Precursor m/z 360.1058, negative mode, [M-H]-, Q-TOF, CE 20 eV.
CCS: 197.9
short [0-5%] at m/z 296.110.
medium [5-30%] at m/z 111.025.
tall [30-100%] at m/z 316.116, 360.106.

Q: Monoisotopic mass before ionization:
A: 361.1126
Q: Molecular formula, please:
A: C19H17F2NO4
Q: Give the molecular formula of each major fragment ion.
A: 316.116 C18H16F2NO2-, 111.025 C6H4FO-
Q: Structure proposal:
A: O=C(O)c1ccc(C(=O)N2CCC(Oc3ccc(F)cc3)CC2)c(F)c1
Q: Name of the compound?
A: 3-fluoro-4-[4-(4-fluorophenoxy)piperidine-1-carbonyl]benzoic acid
